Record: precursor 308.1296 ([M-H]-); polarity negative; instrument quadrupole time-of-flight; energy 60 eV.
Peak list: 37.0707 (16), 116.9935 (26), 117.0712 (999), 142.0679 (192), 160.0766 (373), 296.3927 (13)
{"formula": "C19H19NO3", "precursor_ion": "C19H18NO3-", "fragments": "160.0766 C10H10NO-, 142.0679 C10H8N-, 117.0712 C9H9-", "smiles": "O=C(O)CC(NC(=O)c1cccc2c1CCC2)c1ccccc1"}
